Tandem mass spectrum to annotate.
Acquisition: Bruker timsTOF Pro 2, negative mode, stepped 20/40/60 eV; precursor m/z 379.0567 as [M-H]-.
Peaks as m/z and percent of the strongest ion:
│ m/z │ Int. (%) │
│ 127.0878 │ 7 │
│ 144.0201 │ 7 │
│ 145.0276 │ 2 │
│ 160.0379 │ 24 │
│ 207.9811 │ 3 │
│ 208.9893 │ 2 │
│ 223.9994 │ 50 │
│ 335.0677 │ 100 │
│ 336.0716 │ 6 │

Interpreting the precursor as [M-H]- gives M = 379.0567 + 1.0073, i.e. 380.0640 Da.
Mass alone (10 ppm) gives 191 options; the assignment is C14H15F3N2O5S, error -3.7 ppm, RDBE 7.
The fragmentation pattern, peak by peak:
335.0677 C13H14F3N2O3S-, loss of carbon dioxide (CO2)
223.9994 C7H5F3NO2S-, loss of C7H9NO3
144.0201 C7H3F3-, loss of C7H11N2O5S
127.0878 C6H11N2O-, loss of C8H3F3O4S
With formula C14H15F3N2O5S, the structure that explains the spectrum is CC1(CNS(=O)(=O)c2ccc(C(=O)O)c(C(F)(F)F)c2)CCC(=O)N1.
